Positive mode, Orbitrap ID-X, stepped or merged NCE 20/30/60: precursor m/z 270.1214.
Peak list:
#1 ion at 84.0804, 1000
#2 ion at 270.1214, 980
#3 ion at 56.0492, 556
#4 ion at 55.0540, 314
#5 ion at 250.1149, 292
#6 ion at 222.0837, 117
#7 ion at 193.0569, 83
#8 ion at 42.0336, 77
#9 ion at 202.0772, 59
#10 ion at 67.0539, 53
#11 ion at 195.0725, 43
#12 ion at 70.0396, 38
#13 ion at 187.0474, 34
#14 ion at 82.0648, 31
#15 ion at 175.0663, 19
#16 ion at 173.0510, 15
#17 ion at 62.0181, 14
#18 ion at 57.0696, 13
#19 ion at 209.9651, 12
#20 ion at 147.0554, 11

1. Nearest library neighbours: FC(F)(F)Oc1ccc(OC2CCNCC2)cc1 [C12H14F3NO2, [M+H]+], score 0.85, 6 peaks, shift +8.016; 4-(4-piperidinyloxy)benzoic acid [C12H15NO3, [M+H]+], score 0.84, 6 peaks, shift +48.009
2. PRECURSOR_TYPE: [M+H]+
3. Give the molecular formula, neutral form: C13H14F3N3
4. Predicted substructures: secondary amine; benzene ring; piperidine; imidazole; trifluoromethyl
5. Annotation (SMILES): FC(F)(F)c1nc2ccccc2n1C1CCNCC1
